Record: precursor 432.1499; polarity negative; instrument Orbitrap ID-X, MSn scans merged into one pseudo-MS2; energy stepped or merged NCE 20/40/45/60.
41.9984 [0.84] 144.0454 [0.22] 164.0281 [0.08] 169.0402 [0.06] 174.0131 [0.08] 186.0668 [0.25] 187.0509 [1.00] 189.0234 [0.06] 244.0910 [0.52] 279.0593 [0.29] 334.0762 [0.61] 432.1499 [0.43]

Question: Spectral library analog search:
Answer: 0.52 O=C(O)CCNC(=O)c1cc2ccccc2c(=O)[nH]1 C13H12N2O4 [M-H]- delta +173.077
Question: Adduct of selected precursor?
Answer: [M-H]-
Question: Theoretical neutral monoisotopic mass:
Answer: 433.1572
Question: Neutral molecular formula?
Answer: C23H23N5O2S
Question: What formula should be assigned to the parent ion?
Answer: C23H22N5O2S-
Question: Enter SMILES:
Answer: c1(-c2cc(=O)nc(-n3nc(-c4cccs4)cc3NC(=O)CC(C)(C)C)[nH]2)ccccc1
